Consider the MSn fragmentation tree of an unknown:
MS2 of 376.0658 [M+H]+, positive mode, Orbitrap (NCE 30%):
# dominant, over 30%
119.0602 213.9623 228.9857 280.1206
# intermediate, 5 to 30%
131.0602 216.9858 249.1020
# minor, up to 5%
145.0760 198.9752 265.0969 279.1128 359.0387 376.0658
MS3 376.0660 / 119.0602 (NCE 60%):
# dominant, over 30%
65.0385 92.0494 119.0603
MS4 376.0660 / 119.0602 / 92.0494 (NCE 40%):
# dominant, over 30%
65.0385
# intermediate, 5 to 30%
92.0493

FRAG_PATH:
C17H19BrN3O2+, minus C10H12BrNO2 gives C7H7N2+, minus CHN gives C6H6N+
Formula: C17H18BrN3O2
Smiles: COc1cc(Br)cc(CNCc2nc3ccccc3[nH]2)c1OC
